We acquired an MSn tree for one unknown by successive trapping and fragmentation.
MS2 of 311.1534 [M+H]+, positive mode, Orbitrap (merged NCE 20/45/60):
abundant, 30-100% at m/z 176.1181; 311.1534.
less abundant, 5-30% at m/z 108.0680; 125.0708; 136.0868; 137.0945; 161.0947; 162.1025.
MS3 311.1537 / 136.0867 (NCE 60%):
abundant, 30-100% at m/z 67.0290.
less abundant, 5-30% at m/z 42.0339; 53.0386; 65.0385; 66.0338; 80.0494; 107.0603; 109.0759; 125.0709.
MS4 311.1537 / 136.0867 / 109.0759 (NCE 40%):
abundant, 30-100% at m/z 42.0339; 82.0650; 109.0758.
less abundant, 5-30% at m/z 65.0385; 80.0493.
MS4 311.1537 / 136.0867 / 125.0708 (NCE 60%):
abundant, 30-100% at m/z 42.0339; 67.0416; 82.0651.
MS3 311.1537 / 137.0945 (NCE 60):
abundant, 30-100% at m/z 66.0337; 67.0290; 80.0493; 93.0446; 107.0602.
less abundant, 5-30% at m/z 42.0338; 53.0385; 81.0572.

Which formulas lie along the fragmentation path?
C14H23N4O2S+, minus C7H13NO2S gives C7H10N3+, minus CHN gives C6H9N2+
C14H23N4O2S+, minus C7H12NO2S gives C7H11N3+
FORMULA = C14H22N4O2S
NAME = N-[1-(4,6-dimethylpyrimidin-2-yl)pyrrolidin-3-yl]-N-methylcyclopropanesulfonamide
SMILES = Cc1cc(C)nc(N2CCC(N(C)S(=O)(=O)C3CC3)C2)n1
